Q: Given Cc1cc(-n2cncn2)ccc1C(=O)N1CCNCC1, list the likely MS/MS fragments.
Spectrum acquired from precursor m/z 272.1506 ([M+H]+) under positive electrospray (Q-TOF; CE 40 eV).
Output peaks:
# m/z,intensidade,atribuição
77.040,7.0,C6H5+
78.035,4.4,C5H4N+
104.050,39.0,C7H6N+
131.062,19.3,
132.045,39.5,C8H6NO+
158.072,19.9,C9H8N3+
159.055,33.3,
186.067,100.0,C10H8N3O+
272.151,6.9,C14H18N5O+
Collision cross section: 166.4
